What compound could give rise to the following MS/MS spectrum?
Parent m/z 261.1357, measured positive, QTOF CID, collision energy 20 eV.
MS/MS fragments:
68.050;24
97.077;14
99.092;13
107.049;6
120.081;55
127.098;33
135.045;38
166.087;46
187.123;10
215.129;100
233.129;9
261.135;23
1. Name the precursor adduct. [M+H]+
2. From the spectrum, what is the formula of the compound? C13H16N4O2
3. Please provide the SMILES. CN(Cc1cn(C)nn1)C(C(=O)O)c1ccccc1
